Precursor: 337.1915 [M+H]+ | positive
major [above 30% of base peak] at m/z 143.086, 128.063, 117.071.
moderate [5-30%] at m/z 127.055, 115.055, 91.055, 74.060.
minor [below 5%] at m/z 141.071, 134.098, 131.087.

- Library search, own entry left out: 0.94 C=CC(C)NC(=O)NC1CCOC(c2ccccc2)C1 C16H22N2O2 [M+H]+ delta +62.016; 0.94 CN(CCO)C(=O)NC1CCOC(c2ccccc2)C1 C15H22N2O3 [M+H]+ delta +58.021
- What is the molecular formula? C21H24N2O2
- Diagnostic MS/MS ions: 91.055 = benzyl/tropylium
- Suggested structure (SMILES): O=C(NCC1Cc2ccccc21)NC1CCOC(c2ccccc2)C1
- MS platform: Bruker timsTOF Pro 2
- Energy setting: 40 eV
- Collision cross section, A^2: 181.0
